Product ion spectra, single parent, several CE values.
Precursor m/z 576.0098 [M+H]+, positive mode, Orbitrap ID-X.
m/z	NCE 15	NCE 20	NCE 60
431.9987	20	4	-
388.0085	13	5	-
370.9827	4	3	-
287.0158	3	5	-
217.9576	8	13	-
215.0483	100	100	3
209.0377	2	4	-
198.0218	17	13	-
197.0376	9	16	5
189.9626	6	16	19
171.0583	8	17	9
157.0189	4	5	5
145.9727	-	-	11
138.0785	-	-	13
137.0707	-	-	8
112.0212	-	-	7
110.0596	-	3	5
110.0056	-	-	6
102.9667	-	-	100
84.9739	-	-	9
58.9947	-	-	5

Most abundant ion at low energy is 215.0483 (C8H11N2O3S+); at high energy it is 102.9667 (C3H3S2+).
formula	C17H17N7O8S4
class	Beta lactams
name	cefotetan
smiles	COC1(NC(=O)C2SC(=C(C(N)=O)C(=O)O)S2)C(=O)N2C(C(=O)O)=C(CSc3nnnn3C)CSC21
